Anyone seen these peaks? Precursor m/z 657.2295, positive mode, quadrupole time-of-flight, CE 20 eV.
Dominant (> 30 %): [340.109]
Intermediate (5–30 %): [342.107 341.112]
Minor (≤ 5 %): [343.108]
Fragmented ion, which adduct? [2M+Na]+
What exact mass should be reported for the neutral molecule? 317.1198
What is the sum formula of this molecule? C16H19N3O2S
Assigned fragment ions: 340.109 C16H19N3NaO2S+
Rings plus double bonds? 9
